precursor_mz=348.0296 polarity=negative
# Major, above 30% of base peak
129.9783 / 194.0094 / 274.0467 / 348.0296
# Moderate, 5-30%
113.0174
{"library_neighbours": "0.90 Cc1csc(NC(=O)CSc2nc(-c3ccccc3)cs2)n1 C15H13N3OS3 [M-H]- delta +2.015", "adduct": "[M-H]-", "neutral_mass": "349.0377", "formula": "C15H15N3OS3", "fragments": "194.0094 C9H8NS2-, 129.9783 C4H4NS2-", "smiles": "Cc1csc(SCC(=O)Nc2sc3c(c2C#N)CCCC3)n1", "instrument": "Orbitrap ID-X", "collision_energy": "30% (normalized)"}
